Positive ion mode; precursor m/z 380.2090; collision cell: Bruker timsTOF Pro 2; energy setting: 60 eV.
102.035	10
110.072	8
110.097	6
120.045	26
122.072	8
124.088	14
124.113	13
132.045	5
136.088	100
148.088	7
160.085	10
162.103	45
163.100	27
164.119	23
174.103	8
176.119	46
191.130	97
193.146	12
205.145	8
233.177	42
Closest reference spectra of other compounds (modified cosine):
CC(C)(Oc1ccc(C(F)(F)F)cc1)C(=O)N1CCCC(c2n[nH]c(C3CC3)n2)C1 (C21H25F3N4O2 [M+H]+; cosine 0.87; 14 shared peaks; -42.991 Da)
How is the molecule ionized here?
[M+H]+
Possible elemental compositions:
C21H25N5O2 (+2.4 ppm), C16H25F4N5O (+5.8 ppm), C14H30N5O5P (+8.6 ppm), C19H24F3N5 (+8.8 ppm), C13H26FN7O5 (+10.0 ppm); 43 CHNOPSFCl formulas within 10 ppm
Identify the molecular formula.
C21H25N5O2
Q: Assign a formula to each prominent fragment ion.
233.177 C13H21N4+; 191.130 C10H15N4+; 176.119 C10H14N3+; 162.103 C9H12N3+; 136.088 C7H10N3+
Proposed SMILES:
CC(C)(Oc1ccc(C#N)cc1)C(=O)N1CCCC(c2n[nH]c(C3CC3)n2)C1
